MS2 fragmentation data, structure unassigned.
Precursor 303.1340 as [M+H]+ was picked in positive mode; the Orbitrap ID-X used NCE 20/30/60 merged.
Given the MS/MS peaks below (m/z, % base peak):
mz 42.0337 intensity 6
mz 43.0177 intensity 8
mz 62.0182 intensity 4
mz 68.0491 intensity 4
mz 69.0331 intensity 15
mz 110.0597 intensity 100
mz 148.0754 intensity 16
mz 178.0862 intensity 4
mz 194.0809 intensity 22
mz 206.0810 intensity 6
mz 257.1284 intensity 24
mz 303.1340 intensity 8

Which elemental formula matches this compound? C16H18N2O4. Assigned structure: Cc1nc(CN2CCOc3ccccc3C2C(=O)O)oc1C.
